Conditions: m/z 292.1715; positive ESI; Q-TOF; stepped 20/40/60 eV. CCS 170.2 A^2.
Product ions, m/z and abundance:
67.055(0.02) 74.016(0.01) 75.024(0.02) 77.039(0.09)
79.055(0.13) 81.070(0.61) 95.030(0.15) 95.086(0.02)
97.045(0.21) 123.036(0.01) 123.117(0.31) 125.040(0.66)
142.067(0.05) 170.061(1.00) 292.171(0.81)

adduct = [M+H]+
candidate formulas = C17H22FNO2 (+2.6 ppm), C10H19F2N7O (+7.9 ppm), C14H26FNO2S (-8.9 ppm); 13 CHNOPSFCl formulas within 10 ppm
formula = C17H22FNO2
fragments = 170.061 C8H9FNO2+; 125.040 C7H6FO+; 123.117 C9H15+; 97.045 C6H6F+; 81.070 C6H9+
smiles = CC(NC(=O)COc1ccccc1F)C1CC2CCC1C2
